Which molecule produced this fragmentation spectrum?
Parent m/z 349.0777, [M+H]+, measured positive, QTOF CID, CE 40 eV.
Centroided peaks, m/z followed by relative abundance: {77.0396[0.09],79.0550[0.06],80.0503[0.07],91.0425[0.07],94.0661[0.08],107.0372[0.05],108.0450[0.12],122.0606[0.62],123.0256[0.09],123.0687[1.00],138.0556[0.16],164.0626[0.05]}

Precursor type [M+H]+; M(neutral) = 349.0777 - 1.0073 = 348.0704 Da.
Mass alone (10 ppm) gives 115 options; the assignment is C15H13FN4O3S, error +3.4 ppm, RDBE 11.
Explaining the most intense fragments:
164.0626 C8H7FN3+, loss of C7H7NO3S
122.0606 C7H8NO+, loss of C8H6FN3O2S
Candidate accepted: c1(S(=O)(=O)Cc2cccc(OC)n2)nnc(-c2ccccc2F)[nH]1, C15H13FN4O3S.
